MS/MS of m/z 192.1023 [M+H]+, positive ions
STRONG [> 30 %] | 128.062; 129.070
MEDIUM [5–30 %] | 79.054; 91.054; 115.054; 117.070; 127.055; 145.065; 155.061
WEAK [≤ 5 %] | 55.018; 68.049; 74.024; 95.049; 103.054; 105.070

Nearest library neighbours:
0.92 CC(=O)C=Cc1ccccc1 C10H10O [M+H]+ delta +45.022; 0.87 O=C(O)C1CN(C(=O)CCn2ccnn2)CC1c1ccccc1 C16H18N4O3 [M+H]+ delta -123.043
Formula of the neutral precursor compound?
C11H13NO2
Interpreted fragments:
129.070 C10H9+; 128.062 C10H8+; 91.054 C7H7+
Interpret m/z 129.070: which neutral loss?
CH5NO2
Anything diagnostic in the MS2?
91.054 = benzyl/tropylium
What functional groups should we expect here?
carboxylic acid; secondary amine; benzene ring; pyrrolidine
Can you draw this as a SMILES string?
O=C(O)C1CCC(c2ccccc2)N1
Instrument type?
Orbitrap ID-X
Which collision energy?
NCE 60
